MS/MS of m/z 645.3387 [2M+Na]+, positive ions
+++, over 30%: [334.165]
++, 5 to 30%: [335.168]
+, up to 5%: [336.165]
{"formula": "C17H21N5O", "fragments": "334.165 C17H21N5NaO+", "instrument": "Bruker timsTOF Pro 2", "collision_energy": "stepped 20/40/60 eV", "ccs": "241.8"}
